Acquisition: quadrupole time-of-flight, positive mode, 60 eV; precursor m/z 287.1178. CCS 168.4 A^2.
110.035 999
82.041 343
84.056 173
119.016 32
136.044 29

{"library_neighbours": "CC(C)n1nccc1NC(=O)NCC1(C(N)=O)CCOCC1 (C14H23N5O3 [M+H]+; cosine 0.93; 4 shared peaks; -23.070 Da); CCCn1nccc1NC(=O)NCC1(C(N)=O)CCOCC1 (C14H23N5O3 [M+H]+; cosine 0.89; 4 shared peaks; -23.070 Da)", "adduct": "[M+H]+", "candidate_formulas": "C11H18N4O3S (+2.0 ppm), C9H20F2N4S2 (+2.7 ppm), C9H15FN8S (-6.7 ppm), C12H19N2O4P (+8.0 ppm); 32 CHNOPSFCl formulas within 10 ppm", "formula": "C11H18N4O3S", "fragments": "119.016 C4H7O2S+, 110.035 C4H4N3O+, 84.056 C3H6N3+, 82.041 C3H4N3+", "smiles": "CC(C)n1ccc(NC(=O)NC2CCS(=O)(=O)C2)n1"}
